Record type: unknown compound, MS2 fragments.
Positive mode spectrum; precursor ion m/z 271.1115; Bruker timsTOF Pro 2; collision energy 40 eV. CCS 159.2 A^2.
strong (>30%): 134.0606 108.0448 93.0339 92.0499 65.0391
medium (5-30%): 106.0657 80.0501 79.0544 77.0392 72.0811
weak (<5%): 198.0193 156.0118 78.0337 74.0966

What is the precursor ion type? [M+H]+. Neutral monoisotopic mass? 270.1038. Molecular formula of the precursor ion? C12H19N2O3S+. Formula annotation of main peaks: 134.0606 C8H8NO+; 106.0657 C7H8N+; 92.0499 C6H6N+; 79.0544 C6H7+; 72.0811 C4H10N+. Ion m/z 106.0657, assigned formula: C7H8N+. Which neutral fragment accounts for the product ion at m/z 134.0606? C4H11NO2S. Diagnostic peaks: 77.0392 = phenyl. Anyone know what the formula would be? C12H18N2O3S. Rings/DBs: 5. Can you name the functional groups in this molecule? amide; sulfonamide; benzene ring. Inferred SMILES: CCN(CC)S(=O)(=O)c1ccc(NC(C)=O)cc1.
